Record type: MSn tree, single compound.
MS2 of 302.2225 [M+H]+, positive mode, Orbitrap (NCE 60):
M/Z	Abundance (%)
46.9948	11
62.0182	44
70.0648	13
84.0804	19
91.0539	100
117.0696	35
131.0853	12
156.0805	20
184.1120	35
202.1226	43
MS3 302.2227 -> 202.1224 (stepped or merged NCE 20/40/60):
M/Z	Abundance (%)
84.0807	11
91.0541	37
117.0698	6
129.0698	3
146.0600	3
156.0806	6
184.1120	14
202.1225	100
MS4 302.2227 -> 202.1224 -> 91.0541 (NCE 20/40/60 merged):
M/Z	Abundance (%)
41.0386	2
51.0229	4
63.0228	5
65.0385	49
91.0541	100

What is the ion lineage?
C18H28N3O+ -(C5H12N2)-> C13H16NO+ -(C6H9NO)-> C7H7+
Molecular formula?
C18H27N3O
Output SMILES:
C1CCC(c2ccccc2)CN(C(=O)N2CCN(C)CC2)C1
Assigned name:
(4-methylpiperazin-1-yl)(3-phenylazepan-1-yl)methanone
